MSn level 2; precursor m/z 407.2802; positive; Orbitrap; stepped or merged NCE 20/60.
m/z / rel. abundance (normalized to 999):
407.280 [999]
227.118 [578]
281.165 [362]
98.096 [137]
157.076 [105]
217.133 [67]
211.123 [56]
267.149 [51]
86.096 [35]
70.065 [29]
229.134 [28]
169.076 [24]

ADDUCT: [M+H]+
NEUTRAL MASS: 406.2733
PRECURSOR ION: C25H35N4O+
FRAGMENTS: 281.165 C18H21N2O+; 267.149 C17H19N2O+; 227.118 C14H15N2O+; 217.133 C13H17N2O+; 211.123 C14H15N2+; 157.076 C10H9N2+; 98.096 C6H12N+; 86.096 C5H12N+
FORMULA: C25H34N4O
RDBE: 11
GROUPS: tertiary amine, aniline nitrogen, benzene ring, pyridine, piperidine, piperazine, alkyne
SMILES: CC(C)N1CCN(CC#CCOC2CCN(c3ccnc4ccccc34)CC2)CC1
